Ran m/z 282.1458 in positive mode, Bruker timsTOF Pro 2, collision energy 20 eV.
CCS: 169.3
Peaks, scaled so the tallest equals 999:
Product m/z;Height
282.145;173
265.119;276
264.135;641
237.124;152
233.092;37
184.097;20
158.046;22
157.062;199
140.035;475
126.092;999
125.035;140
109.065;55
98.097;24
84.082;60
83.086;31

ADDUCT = [M+H]+
FORMULA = C13H19N3O4
SMILES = COCc1nc(C(=O)NC2CCC(=O)NC2(C)C)co1
NAME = N-(2,2-dimethyl-6-oxopiperidin-3-yl)-2-(methoxymethyl)-1,3-oxazole-4-carboxamide
